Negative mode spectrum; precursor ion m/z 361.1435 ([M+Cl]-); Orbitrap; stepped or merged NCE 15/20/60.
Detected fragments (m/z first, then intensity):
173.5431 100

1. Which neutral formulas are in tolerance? C18H22N4O2 (-0.5 ppm), C18H30OS2 (+0.9 ppm), C10H24ClFN8O (-1.4 ppm), C15H31FO2S2 (-2.6 ppm); 17 CHNOPSFCl formulas within 5 ppm
2. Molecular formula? C18H22N4O2
